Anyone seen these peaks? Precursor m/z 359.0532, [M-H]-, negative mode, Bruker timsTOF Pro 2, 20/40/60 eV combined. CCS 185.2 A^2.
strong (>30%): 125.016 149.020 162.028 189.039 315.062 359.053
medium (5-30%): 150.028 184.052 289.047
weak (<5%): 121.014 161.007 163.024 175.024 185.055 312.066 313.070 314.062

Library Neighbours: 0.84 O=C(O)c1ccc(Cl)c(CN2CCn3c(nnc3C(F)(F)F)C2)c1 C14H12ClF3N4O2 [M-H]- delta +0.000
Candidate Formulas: C14H12ClF3N4O2 (+1.1 ppm), C12H16F3O7P (+5.3 ppm), C17H13FN2O4S (+6.9 ppm); 145 CHNOPSFCl formulas within 10 ppm
Formula: C14H12ClF3N4O2
Precursor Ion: C14H11ClF3N4O2-
Smiles: O=C(O)c1cccc(Cl)c1CN1CCn2c(nnc2C(F)(F)F)C1
